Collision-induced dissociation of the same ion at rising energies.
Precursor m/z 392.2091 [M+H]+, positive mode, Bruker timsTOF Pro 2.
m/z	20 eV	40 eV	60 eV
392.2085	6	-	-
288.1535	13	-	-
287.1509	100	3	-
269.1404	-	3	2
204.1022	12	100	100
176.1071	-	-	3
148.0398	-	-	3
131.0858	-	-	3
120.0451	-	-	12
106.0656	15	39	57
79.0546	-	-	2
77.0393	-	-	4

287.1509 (C15H19N4O2+) rules the low-energy spectrum, and 204.1022 (C12H14NO2+) rules the high-energy one.
FORMULA: C22H25N5O2
SMILES: CC1(C)CCc2[nH]c(=O)c(C(=O)Nc3ccn(CCc4ccncc4)n3)cc2C1
